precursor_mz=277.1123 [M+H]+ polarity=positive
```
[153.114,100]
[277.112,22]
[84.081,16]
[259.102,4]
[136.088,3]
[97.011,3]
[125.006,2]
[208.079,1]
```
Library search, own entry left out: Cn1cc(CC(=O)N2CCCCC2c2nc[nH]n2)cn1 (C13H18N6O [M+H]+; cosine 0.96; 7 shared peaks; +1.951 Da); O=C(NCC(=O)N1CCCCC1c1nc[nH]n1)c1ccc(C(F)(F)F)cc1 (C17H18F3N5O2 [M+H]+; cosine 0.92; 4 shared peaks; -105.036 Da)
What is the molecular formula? C13H16N4OS
Structural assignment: O=C(Cc1cccs1)N1CCCCC1c1nc[nH]n1
Instrument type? Bruker timsTOF Pro 2
Which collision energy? 20 eV
Collision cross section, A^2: 159.6
